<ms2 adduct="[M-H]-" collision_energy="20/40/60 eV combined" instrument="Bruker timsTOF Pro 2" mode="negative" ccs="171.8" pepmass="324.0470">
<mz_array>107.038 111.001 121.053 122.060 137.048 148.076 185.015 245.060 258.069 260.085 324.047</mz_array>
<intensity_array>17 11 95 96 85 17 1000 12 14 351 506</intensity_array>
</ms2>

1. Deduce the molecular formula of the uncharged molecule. C15H16ClNO3S
2. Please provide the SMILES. c1cc(Cl)ccc1C(C)S(=O)(=O)Cc1ccn(C)c(=O)c1
